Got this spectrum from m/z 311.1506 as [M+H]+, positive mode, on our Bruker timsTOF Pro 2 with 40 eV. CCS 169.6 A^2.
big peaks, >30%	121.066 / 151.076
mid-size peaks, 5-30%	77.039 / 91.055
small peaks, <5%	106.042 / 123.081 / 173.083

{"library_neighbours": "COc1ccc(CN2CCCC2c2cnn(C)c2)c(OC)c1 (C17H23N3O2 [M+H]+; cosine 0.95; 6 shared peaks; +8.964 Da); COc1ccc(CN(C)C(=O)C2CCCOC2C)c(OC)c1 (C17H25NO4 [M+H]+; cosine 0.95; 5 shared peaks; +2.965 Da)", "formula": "C17H18N4O2", "diagnostic_ions": "121.066 = methoxybenzyl, 91.055 = benzyl/tropylium, 77.039 = phenyl", "name": "N-[(2,4-dimethoxyphenyl)methyl]-N-methylpyrido[2,3-b]pyrazin-6-amine", "smiles": "COc1ccc(CN(C)c2ccc3nccnc3n2)c(OC)c1"}
